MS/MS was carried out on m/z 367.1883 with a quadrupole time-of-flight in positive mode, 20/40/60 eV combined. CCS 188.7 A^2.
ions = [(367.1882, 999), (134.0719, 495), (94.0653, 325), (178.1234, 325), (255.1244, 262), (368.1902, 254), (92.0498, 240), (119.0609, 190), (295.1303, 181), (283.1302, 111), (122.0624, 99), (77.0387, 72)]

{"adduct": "[M+H]+", "formula": "C19H22N6O2", "fragments": "295.1303 C15H15N6O+, 134.0719 C7H8N3+, 119.0609 C7H7N2+, 94.0653 C6H8N+, 92.0498 C6H6N+", "groups": "pyridine", "smiles": "C1(n2nnc3c2CC(c2nc(-c4cc(C)ccn4)no2)CC3)CCOCC1"}
